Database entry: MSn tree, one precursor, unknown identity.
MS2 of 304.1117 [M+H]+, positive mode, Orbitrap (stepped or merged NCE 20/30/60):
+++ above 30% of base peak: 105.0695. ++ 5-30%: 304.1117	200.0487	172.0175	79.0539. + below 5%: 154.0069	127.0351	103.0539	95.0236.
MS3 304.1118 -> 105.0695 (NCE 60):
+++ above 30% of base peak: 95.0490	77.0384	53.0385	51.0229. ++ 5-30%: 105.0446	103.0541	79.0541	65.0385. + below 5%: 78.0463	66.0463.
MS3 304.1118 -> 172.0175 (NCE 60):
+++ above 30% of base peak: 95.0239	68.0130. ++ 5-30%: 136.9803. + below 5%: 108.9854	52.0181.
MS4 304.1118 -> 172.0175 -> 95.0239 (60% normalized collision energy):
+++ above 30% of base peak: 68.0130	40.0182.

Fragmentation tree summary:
C15H18N3O2S+ -(C7H9N3O2S)-> C8H9+
C15H18N3O2S+ -(C10H12)-> C5H6N3O2S+
Q: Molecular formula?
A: C15H17N3O2S
Q: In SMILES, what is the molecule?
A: CCOC(=O)c1cnc(SCc2ccc(C)cc2)nc1N
